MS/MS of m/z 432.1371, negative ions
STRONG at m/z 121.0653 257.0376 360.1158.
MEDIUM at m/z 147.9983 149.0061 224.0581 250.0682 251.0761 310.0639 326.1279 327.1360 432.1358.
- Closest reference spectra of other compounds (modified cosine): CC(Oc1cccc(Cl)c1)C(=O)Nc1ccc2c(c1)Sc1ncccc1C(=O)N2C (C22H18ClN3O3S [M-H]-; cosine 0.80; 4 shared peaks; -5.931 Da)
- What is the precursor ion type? [M-H]-
- Possible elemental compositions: C12H23F3N7O5P (-1.5 ppm), C24H23N3O3S (-3.8 ppm), C10H24ClF4N7O5 (-4.6 ppm); 104 CHNOPSFCl formulas within 5 ppm
- Based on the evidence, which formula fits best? C24H23N3O3S
- Which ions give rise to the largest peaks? 121.0653 C8H9O-
- Inferred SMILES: Cc1ccc(C)c(OC(C)C(=O)Nc2ccc(-c3csc4nc(C)cc(=O)n34)cc2)c1
- Instrument: Orbitrap ID-X, MSn scans merged into one pseudo-MS2
- Collision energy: NCE 20/30/40/60 merged
